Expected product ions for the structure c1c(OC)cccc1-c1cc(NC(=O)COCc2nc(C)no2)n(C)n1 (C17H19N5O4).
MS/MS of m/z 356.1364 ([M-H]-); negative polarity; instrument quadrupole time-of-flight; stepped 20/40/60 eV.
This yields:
185.0589/42;
186.0671/196;
187.0750/341;
200.0826/32;
202.0991/999;
260.1049/65;
356.1368/192
